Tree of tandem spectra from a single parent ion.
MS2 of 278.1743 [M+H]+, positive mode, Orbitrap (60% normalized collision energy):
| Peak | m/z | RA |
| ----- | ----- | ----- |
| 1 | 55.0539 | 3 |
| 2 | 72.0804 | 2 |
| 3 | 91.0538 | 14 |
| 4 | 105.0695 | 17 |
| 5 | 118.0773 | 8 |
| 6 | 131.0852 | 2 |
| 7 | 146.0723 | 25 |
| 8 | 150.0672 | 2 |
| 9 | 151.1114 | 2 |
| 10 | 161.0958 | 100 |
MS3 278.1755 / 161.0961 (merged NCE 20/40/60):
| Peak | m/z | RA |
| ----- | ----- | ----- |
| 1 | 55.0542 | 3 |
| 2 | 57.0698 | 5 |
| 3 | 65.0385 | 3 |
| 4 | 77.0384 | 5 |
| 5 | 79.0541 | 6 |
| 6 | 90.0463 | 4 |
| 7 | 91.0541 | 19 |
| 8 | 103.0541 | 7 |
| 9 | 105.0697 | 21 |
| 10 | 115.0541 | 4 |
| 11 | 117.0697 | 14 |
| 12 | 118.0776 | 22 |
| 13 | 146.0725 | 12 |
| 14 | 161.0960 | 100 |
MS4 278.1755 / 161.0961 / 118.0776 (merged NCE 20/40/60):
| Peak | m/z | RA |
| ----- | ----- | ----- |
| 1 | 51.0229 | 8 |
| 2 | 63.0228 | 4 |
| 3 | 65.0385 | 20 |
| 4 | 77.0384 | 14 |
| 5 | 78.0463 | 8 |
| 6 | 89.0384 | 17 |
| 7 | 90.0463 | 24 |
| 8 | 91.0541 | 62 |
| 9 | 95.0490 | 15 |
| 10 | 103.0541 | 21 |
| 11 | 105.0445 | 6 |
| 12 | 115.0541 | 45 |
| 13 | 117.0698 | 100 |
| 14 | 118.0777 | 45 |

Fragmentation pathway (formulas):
C16H24NO3+, minus C5H11NO2 gives C11H13O+, minus C2H3O gives C9H10+
1. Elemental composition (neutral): C16H23NO3
2. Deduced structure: c1cc(C(=O)NC(C(=O)O)C(C)C)ccc1C(C)(C)C
